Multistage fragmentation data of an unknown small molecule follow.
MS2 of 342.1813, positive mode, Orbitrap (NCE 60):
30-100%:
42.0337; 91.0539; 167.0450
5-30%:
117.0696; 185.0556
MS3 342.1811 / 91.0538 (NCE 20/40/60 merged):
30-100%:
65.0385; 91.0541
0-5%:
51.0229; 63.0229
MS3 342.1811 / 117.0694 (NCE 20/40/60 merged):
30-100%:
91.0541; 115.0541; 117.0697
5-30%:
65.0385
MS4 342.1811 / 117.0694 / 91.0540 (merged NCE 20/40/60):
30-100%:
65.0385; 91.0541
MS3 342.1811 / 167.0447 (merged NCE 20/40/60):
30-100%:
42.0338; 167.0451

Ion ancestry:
C19H24N3O3+, minus C12H17N3O3 gives C7H7+
C19H24N3O3+, minus C10H15N3O3 gives C9H9+, minus C2H2 gives C7H7+
C19H24N3O3+, minus C12H17N gives C7H7N2O3+
Q: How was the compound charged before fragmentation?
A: [M+H]+
Q: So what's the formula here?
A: C19H23N3O3
Q: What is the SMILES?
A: n1cnc(OC)c(C(=O)N2CCC(Cc3ccccc3)CC2)c1OC
